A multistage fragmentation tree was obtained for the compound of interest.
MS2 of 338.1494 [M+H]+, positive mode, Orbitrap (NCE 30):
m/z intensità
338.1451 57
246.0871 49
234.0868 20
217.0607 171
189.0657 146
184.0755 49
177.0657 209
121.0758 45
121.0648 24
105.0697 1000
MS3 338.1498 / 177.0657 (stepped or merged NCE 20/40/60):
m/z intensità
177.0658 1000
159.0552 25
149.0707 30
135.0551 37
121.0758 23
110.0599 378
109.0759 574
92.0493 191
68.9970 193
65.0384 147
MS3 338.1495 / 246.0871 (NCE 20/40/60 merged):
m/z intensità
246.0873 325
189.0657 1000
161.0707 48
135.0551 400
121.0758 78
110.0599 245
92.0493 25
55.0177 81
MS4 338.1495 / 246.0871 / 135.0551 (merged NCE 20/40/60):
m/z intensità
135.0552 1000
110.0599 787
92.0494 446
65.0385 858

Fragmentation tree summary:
C19H20N3O3+, minus C10H11NO gives C9H9N2O2+
C19H20N3O3+, minus C7H8 gives C12H12N3O3+, minus C5H5NO2 gives C7H7N2O+
1. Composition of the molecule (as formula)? C19H19N3O3
2. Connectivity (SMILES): Cc1ccc(CNC(=O)COc2cc(=O)n3cccc(C)c3n2)cc1
